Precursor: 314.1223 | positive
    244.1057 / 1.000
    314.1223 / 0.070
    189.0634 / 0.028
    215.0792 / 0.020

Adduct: [M+H]+
Neutral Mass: 313.1150
Formula: C13H14F3N5O
Fragments: 244.1057 C11H13F3N3+
Smiles: FC(F)(F)c1ccc(N2CCN(Cc3nnco3)CC2)nc1
Instrument: Orbitrap ID-X
Collision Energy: NCE 20%
